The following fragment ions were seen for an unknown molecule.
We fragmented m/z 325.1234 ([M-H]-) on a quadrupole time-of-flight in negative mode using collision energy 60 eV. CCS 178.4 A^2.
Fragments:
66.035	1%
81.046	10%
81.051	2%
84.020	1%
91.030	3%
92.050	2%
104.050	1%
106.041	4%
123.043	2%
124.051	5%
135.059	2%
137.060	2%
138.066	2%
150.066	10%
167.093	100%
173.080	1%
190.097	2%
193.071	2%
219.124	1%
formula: C13H16F2N6O2
smiles: Cc1cc(C(=O)N2CCCCC2c2nc(=O)[nH][nH]2)nn1C(F)F
